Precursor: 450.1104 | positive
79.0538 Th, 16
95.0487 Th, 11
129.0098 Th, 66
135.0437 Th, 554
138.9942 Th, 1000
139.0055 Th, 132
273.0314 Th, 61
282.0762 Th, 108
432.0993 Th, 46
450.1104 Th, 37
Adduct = [M+H]+
Formula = C25H20ClNO5
Groups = lactam, ketone, alcohol, benzene ring, aryl chloride
Smiles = CC(C(=O)c1ccc(Cl)cc1)C1(O)C(=O)N(Cc2ccc3c(c2)OCO3)c2ccccc21
Instrument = Orbitrap ID-X
Collision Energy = stepped or merged NCE 15/20/60
